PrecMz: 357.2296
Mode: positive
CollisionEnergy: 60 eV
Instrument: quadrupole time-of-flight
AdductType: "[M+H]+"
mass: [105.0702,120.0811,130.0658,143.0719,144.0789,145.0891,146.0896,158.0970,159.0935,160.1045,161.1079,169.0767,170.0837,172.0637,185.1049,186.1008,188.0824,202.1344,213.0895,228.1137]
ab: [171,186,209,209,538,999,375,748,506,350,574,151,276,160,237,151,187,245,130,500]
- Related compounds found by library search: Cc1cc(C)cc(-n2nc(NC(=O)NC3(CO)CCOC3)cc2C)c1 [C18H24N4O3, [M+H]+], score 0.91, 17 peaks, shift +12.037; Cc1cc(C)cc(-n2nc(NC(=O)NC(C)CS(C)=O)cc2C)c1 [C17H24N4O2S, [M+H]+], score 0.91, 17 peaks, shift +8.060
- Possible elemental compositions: C13H28N10S (+1.2 ppm), C20H28N4O2 (+3.1 ppm), C10H26F2N10O2 (+4.2 ppm); 34 CHNOPSFCl formulas within 10 ppm
- State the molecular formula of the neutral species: C20H28N4O2
- Assigned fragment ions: 228.1137 C13H14N3O+, 202.1344 C12H16N3+, 188.0824 C10H10N3O+, 170.0837 C11H10N2+, 120.0811 C8H10N+
- Sum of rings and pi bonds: 9
- What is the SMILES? Cc1cc(C)cc(-n2nc(NC(=O)NC(C)C3CCOCC3)cc2C)c1
